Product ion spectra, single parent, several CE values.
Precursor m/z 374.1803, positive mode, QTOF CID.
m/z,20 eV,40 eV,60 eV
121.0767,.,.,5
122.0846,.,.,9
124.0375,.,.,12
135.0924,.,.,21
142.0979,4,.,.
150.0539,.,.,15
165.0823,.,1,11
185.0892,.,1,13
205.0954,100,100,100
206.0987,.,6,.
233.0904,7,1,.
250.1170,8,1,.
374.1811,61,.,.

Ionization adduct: [M+H]+. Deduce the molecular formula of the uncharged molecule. C16H22F3N5O2. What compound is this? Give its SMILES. Cc1nc(C(C)(C)NC(=O)C(C)c2c(C)nn(CC(F)(F)F)c2C)no1.
